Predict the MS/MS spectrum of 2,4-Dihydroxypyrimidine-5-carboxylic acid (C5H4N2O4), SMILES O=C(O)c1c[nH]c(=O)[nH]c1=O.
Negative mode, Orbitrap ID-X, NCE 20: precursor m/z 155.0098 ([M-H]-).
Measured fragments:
strong (>30%): 41.998 [CNO-] 68.014 155.010 [C5H3N2O4-]
medium (5-30%): 111.020 [C4H3N2O2-] 112.004
